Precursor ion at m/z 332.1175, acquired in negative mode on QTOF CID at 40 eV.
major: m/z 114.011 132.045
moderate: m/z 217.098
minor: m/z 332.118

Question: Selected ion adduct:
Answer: [M-H]-
Question: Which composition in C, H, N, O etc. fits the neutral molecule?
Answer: C17H20ClN3O2
Question: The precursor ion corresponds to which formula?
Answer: C17H19ClN3O2-
Question: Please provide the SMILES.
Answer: Cc1ccc(NC(=O)c2cc(Cl)cn2C)cc1C(=O)NC(C)C
